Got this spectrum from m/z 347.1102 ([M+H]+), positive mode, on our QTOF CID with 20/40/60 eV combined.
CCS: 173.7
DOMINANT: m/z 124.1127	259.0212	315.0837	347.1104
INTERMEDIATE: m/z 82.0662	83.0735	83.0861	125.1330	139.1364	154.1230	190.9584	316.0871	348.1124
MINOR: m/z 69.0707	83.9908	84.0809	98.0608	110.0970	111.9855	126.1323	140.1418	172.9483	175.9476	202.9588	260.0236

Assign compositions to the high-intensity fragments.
315.0837 C13H19N2O3S2+, 259.0212 C9H11N2O3S2+, 124.1127 C8H14N+
Elemental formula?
C14H22N2O4S2
Rings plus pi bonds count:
5
Candidate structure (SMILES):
COC(=O)c1ncsc1S(=O)(=O)N1CCCC(C(C)(C)C)C1
